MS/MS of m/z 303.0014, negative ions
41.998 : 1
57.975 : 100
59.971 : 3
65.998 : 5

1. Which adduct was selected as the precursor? [M-H]-
2. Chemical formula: C12H8N4O2S2
3. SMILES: N#CC1C(=O)Nc2[nH]c(=S)[nH]c(=O)c2C1c1cccs1
4. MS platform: Orbitrap ID-X
5. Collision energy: NCE 60
